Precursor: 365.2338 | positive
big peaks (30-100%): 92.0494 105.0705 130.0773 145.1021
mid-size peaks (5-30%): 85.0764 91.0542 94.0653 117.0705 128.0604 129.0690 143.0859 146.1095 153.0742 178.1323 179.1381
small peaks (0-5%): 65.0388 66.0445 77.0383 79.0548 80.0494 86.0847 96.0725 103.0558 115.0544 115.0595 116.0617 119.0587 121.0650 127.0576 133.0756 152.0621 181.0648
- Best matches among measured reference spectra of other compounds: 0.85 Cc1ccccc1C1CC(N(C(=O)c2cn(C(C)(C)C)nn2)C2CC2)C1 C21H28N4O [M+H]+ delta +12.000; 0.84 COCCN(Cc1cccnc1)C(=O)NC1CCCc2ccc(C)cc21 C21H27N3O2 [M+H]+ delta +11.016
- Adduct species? [M+H]+
- Give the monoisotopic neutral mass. 364.2263
- Formula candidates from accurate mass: C22H28N4O (+0.6 ppm), C9H27F3N10O2 (-1.5 ppm), C19H29FN4O2 (-2.6 ppm), C18H36O5S (-5.0 ppm); 29 CHNOPSFCl formulas within 10 ppm
- Neutral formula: C22H28N4O
- Annotate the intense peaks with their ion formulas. 145.1021 C11H13+, 130.0773 C10H10+, 129.0690 C10H9+, 117.0705 C9H9+, 105.0705 C8H9+, 94.0653 C6H8N+, 92.0494 C6H6N+, 85.0764 C4H9N2+
- Any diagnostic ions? 91.0542 = benzyl/tropylium
- Output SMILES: c1ccc(CN2CCN(C(=O)NC3CCCc4ccc(C)cc43)CC2)cn1
- Compound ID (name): N-(7-methyl-1,2,3,4-tetrahydronaphthalen-1-yl)-4-[(pyridin-3-yl)methyl]piperazine-1-carboxamide
- Instrument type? Bruker timsTOF Pro 2
- Energy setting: 60 eV
- CCS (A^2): 189.1
